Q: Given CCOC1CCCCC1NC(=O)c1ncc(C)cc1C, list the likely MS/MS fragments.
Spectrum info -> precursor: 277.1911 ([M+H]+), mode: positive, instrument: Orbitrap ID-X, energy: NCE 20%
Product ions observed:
• 277.1916	695 "C16H25N2O2+"
• 231.1494	999 "C14H19N2O+"
• 217.1339	80 "C13H17N2O+"
• 213.1385	41 "C14H17N2+"
• 160.0753	89 "C10H10NO+"
• 152.0705	248 "C8H10NO2+"
• 151.0865	422 "C8H11N2O+"
• 142.1222	337 "C8H16NO+"
• 127.1117	32 "C8H15O+"
• 124.0757	63 "C7H10NO+"
• 84.0802	301 "C5H10N+"
• 81.0696	94 "C6H9+"
